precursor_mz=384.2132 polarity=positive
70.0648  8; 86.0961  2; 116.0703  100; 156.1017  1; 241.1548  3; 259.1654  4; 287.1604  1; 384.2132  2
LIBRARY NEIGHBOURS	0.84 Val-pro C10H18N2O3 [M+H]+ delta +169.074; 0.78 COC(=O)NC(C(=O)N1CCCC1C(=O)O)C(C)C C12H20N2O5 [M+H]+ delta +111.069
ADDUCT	[M+H]+
NEUTRAL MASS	383.2056
FORMULA	C18H29N3O6
PRECURSOR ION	C18H30N3O6+
FRAGMENTS	259.1654 C12H23N2O4+; 116.0703 C5H10NO2+; 70.0648 C4H8N+
SMILES	CCCNC(=O)C1OC1C(=O)NC(C(=O)N1CCCC1C(=O)O)C(C)CC
INSTRUMENT	Orbitrap ID-X
COLLISION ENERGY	15% (normalized)
